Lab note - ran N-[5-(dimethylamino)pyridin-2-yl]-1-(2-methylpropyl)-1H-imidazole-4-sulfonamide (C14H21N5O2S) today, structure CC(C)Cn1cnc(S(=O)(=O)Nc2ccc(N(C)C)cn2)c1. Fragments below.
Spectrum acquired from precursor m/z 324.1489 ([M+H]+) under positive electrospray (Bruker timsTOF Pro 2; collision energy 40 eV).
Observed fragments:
m/z 122.0718[0.12]; 136.0873[0.23]; 137.0951[1.00]
